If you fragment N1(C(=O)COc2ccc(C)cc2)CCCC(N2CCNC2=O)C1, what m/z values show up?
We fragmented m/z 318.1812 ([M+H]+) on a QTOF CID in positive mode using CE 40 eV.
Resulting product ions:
mass,Relative intensity (%),label
121.065,100,C8H9O+
91.054,66,C7H7+
96.081,63,C6H10N+
84.081,49,C5H10N+
83.073,49,C5H9N+
93.070,38,C7H9+
125.084,32,C7H11NO+
99.055,28,C4H7N2O+
182.129,25,C9H16N3O+
82.065,19,C5H8N+
204.139,14,C13H18NO+
151.087,13,C8H11N2O+
87.055,11,C3H7N2O+
68.049,10,C4H6N+
214.123,10,C14H16NO+
153.103,9,C8H13N2O+
139.087,8,C7H11N2O+
98.096,8,C6H12N+
145.065,8,
210.124,8,C10H16N3O2+
CCS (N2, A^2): 171.7
